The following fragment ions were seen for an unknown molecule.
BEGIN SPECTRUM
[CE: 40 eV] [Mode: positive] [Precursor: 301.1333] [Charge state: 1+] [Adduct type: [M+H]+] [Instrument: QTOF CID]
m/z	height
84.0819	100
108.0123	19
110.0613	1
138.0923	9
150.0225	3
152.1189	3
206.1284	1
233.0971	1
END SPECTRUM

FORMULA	C12H20N4O3S
NAME	N-{3-oxo-3-[3-(1H-pyrazol-1-yl)piperidin-1-yl]propyl}methanesulfonamide
SMILES	CS(=O)(=O)NCCC(=O)N1CCCC(n2cccn2)C1
